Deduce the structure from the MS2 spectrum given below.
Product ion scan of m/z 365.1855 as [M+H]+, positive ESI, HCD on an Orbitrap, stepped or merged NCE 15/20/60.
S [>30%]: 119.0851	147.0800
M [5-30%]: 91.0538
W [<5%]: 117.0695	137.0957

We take [M+H]+, so the intact neutral weighs 365.1855 - 1.0073 = 364.1782 Da.
Within 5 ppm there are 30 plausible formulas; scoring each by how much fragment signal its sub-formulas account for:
C12H22F2N8O3 -0.2 ppm, 100%
C18H28F3O2P +0.9 ppm, 100%
C22H24N2O3 -1.3 ppm, 100%
Rather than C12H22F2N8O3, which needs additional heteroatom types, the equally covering C22H24N2O3 is selected (-1.3 ppm, RDBE 12).
Can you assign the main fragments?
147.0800 C10H11O+, loss of C12H14N2O2
119.0851 C9H11+, loss of C13H14N2O3
Confirmed: COC(=O)C(Cc1c[nH]c2ccccc12)NC(=O)c1c(C)cc(C)cc1C (C22H24N2O3).
